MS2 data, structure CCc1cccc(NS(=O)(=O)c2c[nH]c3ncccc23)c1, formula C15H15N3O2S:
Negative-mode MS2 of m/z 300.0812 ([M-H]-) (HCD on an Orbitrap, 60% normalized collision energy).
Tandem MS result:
116.037 15 C7H4N2-
117.045 100 C7H5N2-
132.032 16
179.999 2 C7H4N2O2S-
